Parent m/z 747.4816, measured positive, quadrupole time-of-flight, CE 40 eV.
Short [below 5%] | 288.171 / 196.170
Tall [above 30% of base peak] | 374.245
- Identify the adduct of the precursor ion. [2M+H]+
- State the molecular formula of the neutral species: C21H31N3O3
- Index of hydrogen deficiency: 8
- Functional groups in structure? amide; tertiary amine; benzene ring; piperidine
- Suggested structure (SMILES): CNC(=O)c1cccc(NC(=O)C(C)N2CCC(OC3CCCC3)CC2)c1
